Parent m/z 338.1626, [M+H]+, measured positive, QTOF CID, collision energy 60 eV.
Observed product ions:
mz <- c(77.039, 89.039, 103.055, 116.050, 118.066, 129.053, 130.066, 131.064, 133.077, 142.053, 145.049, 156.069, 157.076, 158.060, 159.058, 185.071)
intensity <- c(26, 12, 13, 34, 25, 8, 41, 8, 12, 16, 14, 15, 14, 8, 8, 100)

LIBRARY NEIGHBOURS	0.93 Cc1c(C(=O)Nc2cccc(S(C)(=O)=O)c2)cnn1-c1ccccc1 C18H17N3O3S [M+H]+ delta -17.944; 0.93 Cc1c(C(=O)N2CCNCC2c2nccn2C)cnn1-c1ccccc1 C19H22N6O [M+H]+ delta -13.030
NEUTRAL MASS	337.1539
FORMULA	C18H19N5O2
DIAGNOSTIC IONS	77.039 = phenyl
SMILES	Cc1c(C(=O)NC2CC(O)C2n2cccn2)cnn1-c1ccccc1
